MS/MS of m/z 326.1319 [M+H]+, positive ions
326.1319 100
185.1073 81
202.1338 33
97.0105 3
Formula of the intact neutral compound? C18H19N3OS
IHD? 11
Substructure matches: amide; benzene ring; thiophene; pyrazole
Which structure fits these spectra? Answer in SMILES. Cn1cc(-c2ccc(CCNC(=O)Cc3ccsc3)cc2)cn1
Instrument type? Orbitrap ID-X
Collision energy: 20% (normalized)
